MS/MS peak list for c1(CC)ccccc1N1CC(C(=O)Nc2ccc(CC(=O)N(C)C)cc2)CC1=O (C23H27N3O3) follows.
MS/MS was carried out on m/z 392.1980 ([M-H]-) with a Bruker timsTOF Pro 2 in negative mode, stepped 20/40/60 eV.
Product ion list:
low (0-5%):
177.1034
mid (5-30%):
202.0873 231.1142 392.1987
high (30-100%):
259.1087
